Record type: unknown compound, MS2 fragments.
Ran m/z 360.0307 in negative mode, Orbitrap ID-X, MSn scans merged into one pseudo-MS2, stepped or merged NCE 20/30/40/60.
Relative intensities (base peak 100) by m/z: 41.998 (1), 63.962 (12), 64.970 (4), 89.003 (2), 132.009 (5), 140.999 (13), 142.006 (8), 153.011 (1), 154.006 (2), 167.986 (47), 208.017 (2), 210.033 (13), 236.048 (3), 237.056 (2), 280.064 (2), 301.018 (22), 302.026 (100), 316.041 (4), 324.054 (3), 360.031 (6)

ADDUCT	[M-H]-
PRECURSOR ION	C14H15ClNO6S-
FRAGMENTS	302.026 C12H13ClNO4S-, 301.018 C12H12ClNO4S-, 210.033 C10H9ClNO2-, 167.986 C7H3ClNO2-, 142.006 C6H5ClNO-, 132.009 C7H2NO2-, 64.970 HO2S-, 63.962 O2S-
FORMULA	C14H16ClNO6S
GROUPS	carboxylic acid; amide; sulfone; benzene ring; aryl chloride
SMILES	O=C(O)COc1ccc(NC(=O)CC2CCS(=O)(=O)C2)cc1Cl
NAME	2-{2-chloro-4-[2-(1,1-dioxo-1lambda6-thiolan-3-yl)acetamido]phenoxy}acetic acid
